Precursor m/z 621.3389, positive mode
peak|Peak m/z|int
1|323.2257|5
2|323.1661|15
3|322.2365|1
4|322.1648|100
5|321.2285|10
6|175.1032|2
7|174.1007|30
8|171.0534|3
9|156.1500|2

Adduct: [2M+Na]+
Neutral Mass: 299.1746
Formula: C16H21N5O
Groups: urea, pyridine, pyrrolidine, imidazole
Smiles: CC(NC(=O)N1CCC(c2nccn2C)C1)c1ccccn1
Instrument: Bruker timsTOF Pro 2
Collision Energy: 40 eV
Ccs: 244.3
